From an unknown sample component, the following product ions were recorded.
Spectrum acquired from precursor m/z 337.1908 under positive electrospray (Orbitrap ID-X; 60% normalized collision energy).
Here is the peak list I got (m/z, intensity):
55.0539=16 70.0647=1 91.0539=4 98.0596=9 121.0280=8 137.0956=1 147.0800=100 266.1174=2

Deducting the [M+H]+ adduct from the precursor gives 337.1908 - 1.0073 = 336.1835 Da.
5 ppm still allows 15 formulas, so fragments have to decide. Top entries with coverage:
C21H24N2O2 -0.8 ppm, 100%
C13H26ClFN6O -1.6 ppm, 26%
C14H21FN8O +3.8 ppm, 93%
C18H25FN2O3 -4.2 ppm, 99%
Fragment-based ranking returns C21H24N2O2; error = -0.8 ppm, RDBE = 11.
Going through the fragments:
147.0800 C10H11O+, loss of C11H14N2O
98.0596 C5H8NO+, loss of C16H17NO
91.0539 C7H7+, loss of C14H18N2O2; benzyl/tropylium
55.0539 C4H7+, loss of C17H18N2O2
Pieces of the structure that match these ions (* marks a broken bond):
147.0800 *C(=O)c1ccc(C(C)C)cc1
98.0596 *C(=O)N1CCCC1
55.0539 *CCCC*
Our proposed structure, CC(C)c1ccc(C(=O)Nc2ccc(C(=O)N3CCCC3)cc2)cc1, matches the formula C21H24N2O2.
